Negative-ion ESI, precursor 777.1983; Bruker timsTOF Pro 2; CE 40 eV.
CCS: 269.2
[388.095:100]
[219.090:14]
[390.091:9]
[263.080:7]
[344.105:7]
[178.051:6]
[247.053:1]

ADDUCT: [2M-H]-
NEUTRAL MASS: 389.1030
FORMULA: C20H20ClNO5
FRAGMENTS: 388.095 C20H19ClNO5-, 344.105 C19H19ClNO3-, 178.051 C9H8NO3-
GROUPS: carboxylic acid; amide; methoxy; benzene ring; pyrrolidine; aryl chloride
SMILES: c1(OCc2ccc(Cl)cc2)ccc(C(=O)N2CCC(C(=O)O)C2)cc1OC
